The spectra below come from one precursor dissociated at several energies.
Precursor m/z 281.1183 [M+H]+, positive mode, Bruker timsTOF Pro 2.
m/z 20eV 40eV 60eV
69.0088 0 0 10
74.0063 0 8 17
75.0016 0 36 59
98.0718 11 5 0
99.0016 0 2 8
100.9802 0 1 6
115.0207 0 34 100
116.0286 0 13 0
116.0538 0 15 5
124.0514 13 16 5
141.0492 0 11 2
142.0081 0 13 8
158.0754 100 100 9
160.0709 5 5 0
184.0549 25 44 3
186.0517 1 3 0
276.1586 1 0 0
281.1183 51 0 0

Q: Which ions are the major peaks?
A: 184.0549 C7H10N3OS+; 158.0754 C6H12N3S+; 142.0081 C4H4N3OS+; 141.0492 C6H9N2S+; 124.0514 C5H6N3O+; 116.0286 C3H6N3S+; 98.0718 C4H8N3+
Q: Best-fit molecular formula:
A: C11H16N6OS
Q: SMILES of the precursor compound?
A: CC(C)Cc1nnc(NC(=O)Nc2cnn(C)c2)s1
